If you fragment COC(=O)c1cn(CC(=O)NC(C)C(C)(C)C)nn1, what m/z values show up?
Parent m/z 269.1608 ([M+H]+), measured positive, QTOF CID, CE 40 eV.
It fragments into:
strong (>30%): 97.041 85.102 [C6H13+]
medium (5-30%): 142.124 [C8H16NO+] 125.035 [C5H5N2O2+] 100.113 [C6H14N+] 85.040 83.086 [C6H11+] 68.013 [C3H2NO+]
